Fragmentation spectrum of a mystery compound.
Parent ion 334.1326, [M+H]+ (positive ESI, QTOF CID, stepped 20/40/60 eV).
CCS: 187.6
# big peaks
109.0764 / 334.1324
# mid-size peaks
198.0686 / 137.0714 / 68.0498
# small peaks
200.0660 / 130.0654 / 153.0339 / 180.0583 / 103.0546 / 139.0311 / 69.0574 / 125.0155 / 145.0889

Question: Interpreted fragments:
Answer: 198.0686 C10H13ClNO+, 137.0714 C7H9N2O+, 109.0764 C6H9N2+, 68.0498 C4H6N+
Question: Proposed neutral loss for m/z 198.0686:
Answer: C7H8N2O
Question: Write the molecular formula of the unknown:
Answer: C17H20ClN3O2
Question: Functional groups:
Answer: amide, benzene ring, morpholine, pyrazole, aryl chloride
Question: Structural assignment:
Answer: Cc1n[nH]c(C)c1CC(=O)N1CCOC(c2ccc(Cl)cc2)C1
